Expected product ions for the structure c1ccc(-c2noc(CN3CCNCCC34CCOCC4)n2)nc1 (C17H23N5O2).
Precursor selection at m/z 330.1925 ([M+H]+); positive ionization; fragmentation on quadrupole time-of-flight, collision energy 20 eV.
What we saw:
strong (>30%): 183.150 [C10H19N2O+] 330.193 [C17H24N5O2+]
medium (5-30%): 85.077 [C4H9N2+] 220.120 [C10H14N5O+] 232.120 [C11H14N5O+]
weak (<5%): 148.051 [C7H6N3O+]
